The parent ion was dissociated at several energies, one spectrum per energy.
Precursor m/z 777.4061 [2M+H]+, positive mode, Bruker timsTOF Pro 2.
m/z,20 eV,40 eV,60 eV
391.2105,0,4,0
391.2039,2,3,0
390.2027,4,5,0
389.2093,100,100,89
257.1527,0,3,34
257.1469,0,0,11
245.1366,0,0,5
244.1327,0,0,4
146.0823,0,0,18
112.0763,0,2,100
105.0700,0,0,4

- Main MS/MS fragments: 146.0823 C6H12NO3+, 112.0763 C6H10NO+
- What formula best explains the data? C21H28N2O5
- What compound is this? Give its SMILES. O=C(O)CC1CN(C(=O)C2CCN(C(=O)CCc3ccccc3)CC2)CCO1
